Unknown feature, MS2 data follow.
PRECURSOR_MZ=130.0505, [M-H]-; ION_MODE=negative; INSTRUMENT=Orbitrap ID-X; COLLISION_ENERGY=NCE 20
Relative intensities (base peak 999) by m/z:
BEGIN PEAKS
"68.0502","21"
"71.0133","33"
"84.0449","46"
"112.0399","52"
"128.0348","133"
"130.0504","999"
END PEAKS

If [M-H]- is correct, the neutral compound is 130.0505 + 1.0073 = 131.0578 Da.
Formula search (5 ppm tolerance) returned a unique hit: C5H9NO3 [-3.6 ppm; RDBE 2].
Explained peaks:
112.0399 C5H6NO2-, loss of water (H2O)
84.0449 C4H6NO-, loss of formic acid (or H2O + CO) (CH2O2)
71.0133 C3H3O2-, loss of C2H5NO
Assign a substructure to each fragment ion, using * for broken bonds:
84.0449 *C1CC(O)CN1
71.0133 *CC(*)C(=O)O
The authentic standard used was L-Hydroxyproline, C5H9NO3, SMILES O=C(O)C1CC(O)CN1.
Natural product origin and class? Amino acids and Peptides > Small peptides > Aminoacids
Natural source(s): Vicia faba, Caenorhabditis elegans, Homo sapiens
